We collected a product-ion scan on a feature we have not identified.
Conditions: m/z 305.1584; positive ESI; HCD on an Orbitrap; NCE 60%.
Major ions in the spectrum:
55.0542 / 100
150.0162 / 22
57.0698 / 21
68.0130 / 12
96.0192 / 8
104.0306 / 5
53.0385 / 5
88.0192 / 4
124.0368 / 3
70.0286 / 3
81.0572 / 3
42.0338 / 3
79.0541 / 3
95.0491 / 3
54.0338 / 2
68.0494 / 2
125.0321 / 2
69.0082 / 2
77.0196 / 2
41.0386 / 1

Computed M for [M+H]+: 305.1584 - 1.0073 = 304.1511
Candidate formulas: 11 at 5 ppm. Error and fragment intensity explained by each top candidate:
C13H19F3N4O +0.1 ppm, 100%
C11H16N10O +0.9 ppm, 95%
C11H24N6S2 +2.4 ppm, 71%
C14H24O7 -3.5 ppm, 76%
C9H21N8O2P -4.6 ppm, 84%
The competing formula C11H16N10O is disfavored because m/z 104.0306, explained by C13H19F3N4O as C4H4F2N+, is not a subformula ion of it.
Best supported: C13H19F3N4O, mass error +0.1 ppm, RDBE 5.
Fragment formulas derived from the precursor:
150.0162 C5H3F3NO+, loss of C8H17N3
124.0368 C4H5F3N+, loss of C9H15N3O
104.0306 C4H4F2N+, loss of C9H16FN3O
96.0192 C3H2N3O+, loss of C10H18F3N
57.0698 C4H9+, loss of C9H11F3N4O; butyl cation
55.0542 C4H7+, loss of C9H13F3N4O
53.0385 C4H5+, loss of C9H15F3N4O
Which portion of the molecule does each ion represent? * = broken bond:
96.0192 *C(=O)c1cn(*)nn1
57.0698 *C(C)(C)C
55.0542 *C1CCC1
53.0385 *C1CCC1
The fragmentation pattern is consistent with CC(C)(C)n1cc(C(=O)N(CC(F)(F)F)C2CCC2)nn1, formula C13H19F3N4O.
